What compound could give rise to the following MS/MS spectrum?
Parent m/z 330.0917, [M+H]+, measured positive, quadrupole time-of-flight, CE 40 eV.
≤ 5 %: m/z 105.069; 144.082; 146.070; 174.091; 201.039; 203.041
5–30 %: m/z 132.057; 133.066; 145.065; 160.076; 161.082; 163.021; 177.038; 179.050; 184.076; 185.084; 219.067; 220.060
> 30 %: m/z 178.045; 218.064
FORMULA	C16H15N3O3S
SMILES	COc1ccc(C)cc1-c1csc(Cn2ccc(=O)[nH]c2=O)n1
